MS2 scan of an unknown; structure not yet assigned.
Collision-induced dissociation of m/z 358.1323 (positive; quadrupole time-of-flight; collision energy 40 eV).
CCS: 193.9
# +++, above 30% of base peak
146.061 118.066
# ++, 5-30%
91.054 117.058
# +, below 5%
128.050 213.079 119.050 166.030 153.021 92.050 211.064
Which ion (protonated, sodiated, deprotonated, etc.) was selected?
[M+H]+
Deduce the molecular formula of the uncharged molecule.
C19H20ClN3O2
Annotation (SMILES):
O=C(Nc1cccc(Cl)c1N1CCOCC1)C1CC1c1cccnc1
What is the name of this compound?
N-[3-chloro-2-(morpholin-4-yl)phenyl]-2-(pyridin-3-yl)cyclopropane-1-carboxamide
